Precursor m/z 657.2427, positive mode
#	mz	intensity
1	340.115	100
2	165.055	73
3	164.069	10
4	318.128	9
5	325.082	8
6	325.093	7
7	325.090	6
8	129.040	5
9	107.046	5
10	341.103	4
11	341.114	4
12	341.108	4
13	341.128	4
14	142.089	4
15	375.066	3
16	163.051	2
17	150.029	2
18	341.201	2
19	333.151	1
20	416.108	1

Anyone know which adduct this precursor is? [2M+Na]+. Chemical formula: C17H19NO5. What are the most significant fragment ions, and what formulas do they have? 340.115 C17H19NNaO5+, 165.055 C9H9O3+. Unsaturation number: 9. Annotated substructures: amide, methoxy, benzene ring. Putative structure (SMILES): COc1cc(NC(=O)c2cc(OC)ccc2OC)cc(OC)c1. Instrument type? Bruker timsTOF Pro 2. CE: 60 eV. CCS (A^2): 253.7.
